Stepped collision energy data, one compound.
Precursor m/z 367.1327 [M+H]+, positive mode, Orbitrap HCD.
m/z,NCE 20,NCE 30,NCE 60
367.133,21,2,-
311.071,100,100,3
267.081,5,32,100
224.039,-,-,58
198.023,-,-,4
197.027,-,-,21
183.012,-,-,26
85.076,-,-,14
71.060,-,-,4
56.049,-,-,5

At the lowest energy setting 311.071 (C13H13ClFN4O2+) is the base peak; at the highest, 267.081 (C12H13ClFN4+) is.
FORMULA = C17H20ClFN4O2
NAME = tert-Butyl 4-(6-chloro-8-fluoroquinazolin-4-yl)piperazine-1-carboxylate
SMILES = CC(C)(C)OC(=O)N1CCN(c2ncnc3c(F)cc(Cl)cc23)CC1
